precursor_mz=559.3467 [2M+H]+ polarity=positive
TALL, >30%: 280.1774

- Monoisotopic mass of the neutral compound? 279.1695
- MolecularFormula: C13H21N5O2
- how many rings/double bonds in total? 6
- Instrument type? Bruker timsTOF Pro 2
- CE: 20 eV
- Collision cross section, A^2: 226.6
